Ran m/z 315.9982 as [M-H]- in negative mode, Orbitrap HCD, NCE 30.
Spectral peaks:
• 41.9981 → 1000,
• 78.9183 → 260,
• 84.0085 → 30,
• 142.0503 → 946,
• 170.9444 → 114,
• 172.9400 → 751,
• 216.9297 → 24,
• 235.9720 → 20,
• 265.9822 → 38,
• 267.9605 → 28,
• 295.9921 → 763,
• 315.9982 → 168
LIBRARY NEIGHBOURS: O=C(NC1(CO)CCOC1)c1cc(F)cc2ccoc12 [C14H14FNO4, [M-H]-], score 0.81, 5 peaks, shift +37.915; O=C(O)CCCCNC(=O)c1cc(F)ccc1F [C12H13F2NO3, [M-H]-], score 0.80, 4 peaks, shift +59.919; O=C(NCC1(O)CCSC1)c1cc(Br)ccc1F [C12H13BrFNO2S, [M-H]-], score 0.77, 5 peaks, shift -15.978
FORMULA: C12H13BrFNO3
FRAGMENTS: 295.9921 C12H11BrNO3-, 265.9822 C11H9BrNO2-, 172.9400 C6H3BrF-, 142.0503 C6H8NO3-, 84.0085 C3H2NO2-, 78.9183 Br-, 41.9981 CNO-
SMILES: O=C(NC1(CO)CCOC1)c1ccc(Br)cc1F
